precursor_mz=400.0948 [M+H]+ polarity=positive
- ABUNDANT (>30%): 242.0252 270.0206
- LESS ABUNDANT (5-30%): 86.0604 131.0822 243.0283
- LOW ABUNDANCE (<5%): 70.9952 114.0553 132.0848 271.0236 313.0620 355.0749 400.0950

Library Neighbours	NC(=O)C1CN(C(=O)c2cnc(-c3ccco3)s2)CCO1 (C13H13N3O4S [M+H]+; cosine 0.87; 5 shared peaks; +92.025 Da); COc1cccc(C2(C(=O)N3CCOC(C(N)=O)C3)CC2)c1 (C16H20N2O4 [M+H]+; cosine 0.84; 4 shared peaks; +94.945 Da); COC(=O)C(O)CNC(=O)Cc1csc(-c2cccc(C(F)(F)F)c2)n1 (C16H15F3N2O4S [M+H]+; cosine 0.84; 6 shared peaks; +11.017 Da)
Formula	C17H16F3N3O3S
Name	4-(2-{2-[3-(trifluoromethyl)phenyl]-1,3-thiazol-4-yl}acetyl)morpholine-2-carboxamide
Smiles	NC(=O)C1CN(C(=O)Cc2csc(-c3cccc(C(F)(F)F)c3)n2)CCO1
Instrument	Bruker timsTOF Pro 2
Collision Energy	40 eV
Ccs	184.4
